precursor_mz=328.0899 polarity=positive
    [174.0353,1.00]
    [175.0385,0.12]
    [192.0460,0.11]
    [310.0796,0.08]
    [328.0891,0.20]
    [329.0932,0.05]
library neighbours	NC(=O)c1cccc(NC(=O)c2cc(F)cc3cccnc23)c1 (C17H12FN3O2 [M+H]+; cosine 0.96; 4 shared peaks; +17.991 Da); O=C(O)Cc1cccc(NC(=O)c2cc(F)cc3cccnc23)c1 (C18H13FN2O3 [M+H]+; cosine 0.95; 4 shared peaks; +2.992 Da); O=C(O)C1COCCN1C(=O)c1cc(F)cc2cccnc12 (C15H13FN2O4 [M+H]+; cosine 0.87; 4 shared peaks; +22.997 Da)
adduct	[M+H]+
formula	C17H11F2N3O2
precursor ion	C17H12F2N3O2+
fragments	310.0796 C17H10F2N3O+; 174.0353 C10H5FNO+
groups	amide, benzene ring, pyridine, aryl fluoride
smiles	c1(F)ccc(NC(=O)c2cc(F)cc3cccnc23)cc1C(N)=O
instrument	Bruker timsTOF Pro 2
collision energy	20 eV
ccs	175.4
